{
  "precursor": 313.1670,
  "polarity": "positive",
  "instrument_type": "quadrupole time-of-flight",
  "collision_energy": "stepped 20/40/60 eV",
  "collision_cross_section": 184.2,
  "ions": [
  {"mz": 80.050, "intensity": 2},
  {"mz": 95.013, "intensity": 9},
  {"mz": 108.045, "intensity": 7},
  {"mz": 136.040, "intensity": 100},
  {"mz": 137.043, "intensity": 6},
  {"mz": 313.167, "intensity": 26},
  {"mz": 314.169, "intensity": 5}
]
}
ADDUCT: [M+H]+
FORMULA: C17H20N4O2
GROUPS: amide; aniline nitrogen; pyridine; piperazine
SMILES: Cc1ccncc1N1CCN(C(=O)c2ccc(=O)n(C)c2)CC1
